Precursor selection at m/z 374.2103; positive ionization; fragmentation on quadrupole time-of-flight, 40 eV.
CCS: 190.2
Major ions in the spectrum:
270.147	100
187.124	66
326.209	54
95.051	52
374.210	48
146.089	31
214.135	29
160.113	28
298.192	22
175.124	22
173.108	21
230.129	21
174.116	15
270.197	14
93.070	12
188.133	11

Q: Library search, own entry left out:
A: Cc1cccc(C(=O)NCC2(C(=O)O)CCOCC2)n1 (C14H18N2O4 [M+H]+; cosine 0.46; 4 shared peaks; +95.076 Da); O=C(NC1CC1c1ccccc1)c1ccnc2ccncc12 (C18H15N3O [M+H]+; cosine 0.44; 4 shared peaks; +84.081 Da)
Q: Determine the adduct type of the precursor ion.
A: [M+H]+
Q: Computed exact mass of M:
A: 373.2026
Q: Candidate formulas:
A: C20H27F4NO (+0.4 ppm), C18H24FN7O (+1.0 ppm), C19H32ClNO4 (+2.8 ppm), C17H29ClFN5O (-3.9 ppm), C17H28FN3O5 (+4.6 ppm); 55 CHNOPSFCl formulas within 10 ppm
Q: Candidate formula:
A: C18H24FN7O
Q: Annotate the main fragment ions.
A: 326.209 C17H24N7+; 95.051 C6H7O+; 93.070 C7H9+
Q: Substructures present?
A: amide, pyrrolidine
Q: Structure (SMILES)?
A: C1CCCC1(F)C(=O)NCC12CCCC1CN(c1ccc3nnnn3n1)C2
